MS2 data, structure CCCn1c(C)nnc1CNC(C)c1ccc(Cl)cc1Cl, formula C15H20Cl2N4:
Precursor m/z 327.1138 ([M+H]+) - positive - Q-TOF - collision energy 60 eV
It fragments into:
84.056	100
137.016	47
102.047	47
101.039	30
172.992	26
96.057	12
126.103	9
75.024	5
138.104	3
129.046	3
